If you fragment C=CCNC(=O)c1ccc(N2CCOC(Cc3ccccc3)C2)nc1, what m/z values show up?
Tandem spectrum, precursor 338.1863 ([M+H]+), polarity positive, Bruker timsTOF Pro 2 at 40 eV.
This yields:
mz: 338.187 i: 12 | mz: 246.125 i: 21 | mz: 234.124 i: 6 | mz: 211.124 i: 7 |
mz: 204.113 i: 100 | mz: 202.098 i: 10 | mz: 190.098 i: 9 | mz: 177.102 i: 4 |
mz: 175.074 i: 25 | mz: 161.072 i: 8 | mz: 149.071 i: 35 | mz: 147.056 i: 22 |
mz: 146.072 i: 6 | mz: 121.075 i: 8 | mz: 120.068 i: 15 | mz: 120.045 i: 6 |
mz: 119.060 i: 13 | mz: 117.070 i: 35 | mz: 115.055 i: 12 | mz: 91.055 i: 49
